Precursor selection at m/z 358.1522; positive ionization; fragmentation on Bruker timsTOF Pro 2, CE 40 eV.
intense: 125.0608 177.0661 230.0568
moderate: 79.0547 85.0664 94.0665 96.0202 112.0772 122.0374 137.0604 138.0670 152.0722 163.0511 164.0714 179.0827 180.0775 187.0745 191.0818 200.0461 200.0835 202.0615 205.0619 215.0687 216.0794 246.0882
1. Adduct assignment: [M+H]+
2. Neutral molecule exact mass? 357.1437
3. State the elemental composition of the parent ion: C17H20N5O4+
4. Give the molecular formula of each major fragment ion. 205.0619 C10H9N2O3+, 179.0827 C9H11N2O2+, 177.0661 C9H9N2O2+, 138.0670 C6H8N3O+, 137.0604 C8H9O2+, 125.0608 C7H9O2+, 85.0664 C5H9O+, 79.0547 C6H7+
5. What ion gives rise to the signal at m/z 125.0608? C7H9O2+
6. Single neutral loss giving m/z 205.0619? C7H11N3O
7. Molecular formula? C17H19N5O4
8. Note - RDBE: 11
9. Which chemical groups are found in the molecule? methoxy, benzene ring
10. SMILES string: COc1ccc(-c2noc(-c3cn(CC4(C)COC4)nn3)n2)cc1OC
